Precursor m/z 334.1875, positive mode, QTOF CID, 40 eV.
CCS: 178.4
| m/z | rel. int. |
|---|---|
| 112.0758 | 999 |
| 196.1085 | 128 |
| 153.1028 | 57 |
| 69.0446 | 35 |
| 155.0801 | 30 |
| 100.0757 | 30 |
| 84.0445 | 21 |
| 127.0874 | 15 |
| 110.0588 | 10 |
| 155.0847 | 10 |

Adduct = [M+H]+
Formula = C16H23N5O3
Smiles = Cc1noc(C2C(C)OCCN2Cc2nc(C3CCCC3)no2)n1
